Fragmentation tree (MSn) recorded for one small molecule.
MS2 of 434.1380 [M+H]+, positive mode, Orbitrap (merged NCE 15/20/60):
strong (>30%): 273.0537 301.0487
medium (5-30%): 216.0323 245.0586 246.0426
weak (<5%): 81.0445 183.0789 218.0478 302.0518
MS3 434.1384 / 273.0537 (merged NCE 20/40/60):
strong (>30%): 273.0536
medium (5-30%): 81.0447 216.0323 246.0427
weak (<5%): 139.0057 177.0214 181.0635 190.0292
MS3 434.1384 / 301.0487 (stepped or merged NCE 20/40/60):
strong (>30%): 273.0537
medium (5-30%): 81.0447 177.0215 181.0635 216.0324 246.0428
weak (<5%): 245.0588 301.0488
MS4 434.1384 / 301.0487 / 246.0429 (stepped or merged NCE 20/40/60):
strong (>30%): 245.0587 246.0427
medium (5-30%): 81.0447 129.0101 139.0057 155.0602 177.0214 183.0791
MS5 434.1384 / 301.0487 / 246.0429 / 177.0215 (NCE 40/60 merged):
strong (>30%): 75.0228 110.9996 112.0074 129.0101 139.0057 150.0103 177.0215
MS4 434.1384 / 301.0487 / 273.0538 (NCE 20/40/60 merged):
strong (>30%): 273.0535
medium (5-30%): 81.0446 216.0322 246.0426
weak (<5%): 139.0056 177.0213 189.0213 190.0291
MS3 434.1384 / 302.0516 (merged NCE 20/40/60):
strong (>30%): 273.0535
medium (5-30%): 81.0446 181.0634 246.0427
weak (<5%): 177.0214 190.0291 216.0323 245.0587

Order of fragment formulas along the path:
C23H21ClN5O2+, minus C10H11NO gives C13H10ClN4O+
C23H21ClN5O2+, minus C9H11N gives C14H10ClN4O2+, minus C2HNO gives C12H9ClN3O+
C23H21ClN5O2+, minus C9H11N gives C14H10ClN4O2+, minus CO gives C13H10ClN4O+
Determine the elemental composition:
C23H20ClN5O2
Can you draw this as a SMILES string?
c1ccc(-n2ncc3c(C)nn(CC(=O)N4CCCc5ccccc54)c(=O)c32)cc1Cl
